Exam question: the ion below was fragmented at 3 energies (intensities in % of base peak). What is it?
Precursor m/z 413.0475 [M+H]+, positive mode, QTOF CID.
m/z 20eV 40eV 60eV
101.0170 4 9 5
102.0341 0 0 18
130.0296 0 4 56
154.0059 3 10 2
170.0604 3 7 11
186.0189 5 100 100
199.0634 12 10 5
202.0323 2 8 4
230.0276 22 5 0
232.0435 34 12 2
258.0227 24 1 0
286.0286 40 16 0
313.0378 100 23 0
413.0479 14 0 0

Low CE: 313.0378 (C16H10ClN2O3+) most intense. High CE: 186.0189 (C10H4NO3+) most intense.
Which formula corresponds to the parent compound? C19H13ClN4O3S. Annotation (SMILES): O=C(Nc1c(C(=O)Nc2cccc(Cl)c2)oc2ccccc12)c1snnc1C. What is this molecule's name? N-{2-[(3-chlorophenyl)carbamoyl]-1-benzofuran-3-yl}-4-methyl-1,2,3-thiadiazole-5-carboxamide.
